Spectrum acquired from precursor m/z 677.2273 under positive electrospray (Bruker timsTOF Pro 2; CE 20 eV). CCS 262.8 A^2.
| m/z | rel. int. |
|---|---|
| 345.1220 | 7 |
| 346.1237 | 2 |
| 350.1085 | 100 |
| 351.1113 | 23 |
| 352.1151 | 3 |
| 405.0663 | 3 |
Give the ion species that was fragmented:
[2M+Na]+
What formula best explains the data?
C18H15F2N3O
